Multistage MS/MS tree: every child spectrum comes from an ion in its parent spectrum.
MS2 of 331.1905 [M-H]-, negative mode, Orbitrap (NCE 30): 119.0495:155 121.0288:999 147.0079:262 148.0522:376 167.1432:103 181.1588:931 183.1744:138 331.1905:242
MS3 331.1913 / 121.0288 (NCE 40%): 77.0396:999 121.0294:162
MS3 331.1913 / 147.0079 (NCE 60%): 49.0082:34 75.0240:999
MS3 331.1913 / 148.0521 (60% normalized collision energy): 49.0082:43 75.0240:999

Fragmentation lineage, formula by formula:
C20H27O4-, minus C13H22O2 gives C7H5O2-
C20H27O4-, minus C12H24O gives C8H3O3-
C20H27O4-, minus C11H19O2 gives C9H8O2-
Question: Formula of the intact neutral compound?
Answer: C20H28O4
Question: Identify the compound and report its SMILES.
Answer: CCCCC1CCC(C(C)OC(=O)c2ccccc2C(=O)O)CC1
